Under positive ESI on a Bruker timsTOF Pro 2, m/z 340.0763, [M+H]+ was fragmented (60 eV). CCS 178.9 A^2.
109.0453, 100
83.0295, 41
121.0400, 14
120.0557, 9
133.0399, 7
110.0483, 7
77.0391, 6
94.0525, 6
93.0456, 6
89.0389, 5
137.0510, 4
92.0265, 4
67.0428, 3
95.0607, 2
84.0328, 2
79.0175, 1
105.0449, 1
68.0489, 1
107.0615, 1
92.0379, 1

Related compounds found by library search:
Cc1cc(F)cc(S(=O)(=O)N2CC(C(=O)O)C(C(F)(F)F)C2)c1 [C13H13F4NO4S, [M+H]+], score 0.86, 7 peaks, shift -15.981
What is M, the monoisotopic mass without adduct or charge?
339.0689
Possible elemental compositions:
C14H14FN3O4S (+0.3 ppm), C12H8F3N7O2 (-0.4 ppm), C14H11F6NO2 (-1.1 ppm), C16H16Cl2FN3 (-4.4 ppm), C11H18FN3O4S2 (-9.6 ppm); 90 CHNOPSFCl formulas within 10 ppm
Proposed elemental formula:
C14H14FN3O4S
Major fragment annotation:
133.0399 C7H5N2O+; 121.0400 C6H5N2O+; 120.0557 C6H6N3+; 109.0453 C7H6F+; 77.0391 C6H5+
Canonical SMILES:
Cc1ccc(S(=O)(=O)N2CC(c3cc(C(=O)O)[nH]n3)C2)cc1F
